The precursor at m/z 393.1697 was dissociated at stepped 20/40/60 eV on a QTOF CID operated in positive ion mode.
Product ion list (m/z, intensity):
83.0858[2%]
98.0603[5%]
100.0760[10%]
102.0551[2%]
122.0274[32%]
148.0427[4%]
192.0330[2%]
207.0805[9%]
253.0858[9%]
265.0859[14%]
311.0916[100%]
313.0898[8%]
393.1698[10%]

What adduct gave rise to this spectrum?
[M+H]+
Monoisotopic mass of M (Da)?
392.1617
Identify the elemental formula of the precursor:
C16H29N2O7S+
Base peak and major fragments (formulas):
311.0916 C10H19N2O7S+; 265.0859 C9H17N2O5S+; 122.0274 C3H8NO2S+
m/z 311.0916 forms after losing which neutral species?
C6H10
Give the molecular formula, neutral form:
C16H28N2O7S
Proposed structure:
CS(=O)(=O)N(CC(=O)O)CC1CN(C(=O)COC2CCCCC2)CCO1
